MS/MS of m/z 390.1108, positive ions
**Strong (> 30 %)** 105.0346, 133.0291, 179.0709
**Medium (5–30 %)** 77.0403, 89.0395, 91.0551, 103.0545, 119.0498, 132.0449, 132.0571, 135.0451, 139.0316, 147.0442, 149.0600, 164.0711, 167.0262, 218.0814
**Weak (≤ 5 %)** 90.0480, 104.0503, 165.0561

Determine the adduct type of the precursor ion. [M+H]+
Formula: C20H20ClNO5
Elemental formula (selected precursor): C20H21ClNO5+
Which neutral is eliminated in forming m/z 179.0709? C10H10ClNO2
Anything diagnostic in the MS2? 135.0451 = methylenedioxybenzyl or methoxybenzoyl, 105.0346 = benzoyl, 91.0551 = benzyl/tropylium, 77.0403 = phenyl
Compound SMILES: c1cc(Cl)cc2c1OCC(C(=O)NCc1ccc(OC)c(C(=O)OC)c1)C2
What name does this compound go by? methyl 5-{[(6-chloro-3,4-dihydro-2H-1-benzopyran-3-yl)formamido]methyl}-2-methoxybenzoate
MS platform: Bruker timsTOF Pro 2
Collision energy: 60 eV
CCS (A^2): 189.2
